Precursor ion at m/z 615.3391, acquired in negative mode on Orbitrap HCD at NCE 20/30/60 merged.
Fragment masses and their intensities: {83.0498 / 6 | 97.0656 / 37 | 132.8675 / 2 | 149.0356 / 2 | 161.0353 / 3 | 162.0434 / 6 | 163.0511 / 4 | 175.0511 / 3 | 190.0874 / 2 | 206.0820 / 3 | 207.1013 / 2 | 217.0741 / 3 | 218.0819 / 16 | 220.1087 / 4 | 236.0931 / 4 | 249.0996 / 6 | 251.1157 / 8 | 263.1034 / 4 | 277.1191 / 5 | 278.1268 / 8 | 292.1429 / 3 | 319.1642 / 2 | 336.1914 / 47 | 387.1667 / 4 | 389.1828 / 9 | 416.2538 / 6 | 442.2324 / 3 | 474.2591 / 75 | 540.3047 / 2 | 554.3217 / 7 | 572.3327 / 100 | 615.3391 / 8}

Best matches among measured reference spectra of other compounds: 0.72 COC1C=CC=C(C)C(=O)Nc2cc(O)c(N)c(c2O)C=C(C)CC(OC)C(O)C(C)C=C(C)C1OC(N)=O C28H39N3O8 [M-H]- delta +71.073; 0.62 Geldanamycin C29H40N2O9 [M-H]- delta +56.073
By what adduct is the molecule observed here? [M-H]-
Candidate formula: C32H48N4O8
